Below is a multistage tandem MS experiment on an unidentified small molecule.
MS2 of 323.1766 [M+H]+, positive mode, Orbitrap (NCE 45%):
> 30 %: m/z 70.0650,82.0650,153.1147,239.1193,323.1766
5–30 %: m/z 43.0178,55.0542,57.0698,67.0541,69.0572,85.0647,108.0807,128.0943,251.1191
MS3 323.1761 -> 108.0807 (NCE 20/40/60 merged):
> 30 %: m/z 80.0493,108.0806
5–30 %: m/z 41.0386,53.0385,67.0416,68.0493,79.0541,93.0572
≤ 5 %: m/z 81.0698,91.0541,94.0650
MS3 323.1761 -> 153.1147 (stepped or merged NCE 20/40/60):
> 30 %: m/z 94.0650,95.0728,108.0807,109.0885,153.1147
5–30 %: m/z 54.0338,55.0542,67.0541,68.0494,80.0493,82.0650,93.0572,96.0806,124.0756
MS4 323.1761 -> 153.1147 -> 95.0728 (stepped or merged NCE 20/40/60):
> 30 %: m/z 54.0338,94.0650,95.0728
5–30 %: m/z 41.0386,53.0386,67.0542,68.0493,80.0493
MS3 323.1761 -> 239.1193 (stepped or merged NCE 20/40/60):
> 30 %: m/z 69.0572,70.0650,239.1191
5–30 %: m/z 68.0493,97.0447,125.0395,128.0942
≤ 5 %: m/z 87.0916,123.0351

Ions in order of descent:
C17H24FN2O3+ -(C10H14FNO3)-> C7H10N+
C17H24FN2O3+ -(C8H9FNO2)-> C9H15NO+ -(C3H6O)-> C6H9N+
C17H24FN2O3+ -(C5H8O)-> C12H16FN2O2+
FORMULA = C17H23FN2O3
SMILES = c1cc(OCC(=O)NC2CCN(C3CCOCC3)C2)ccc1F
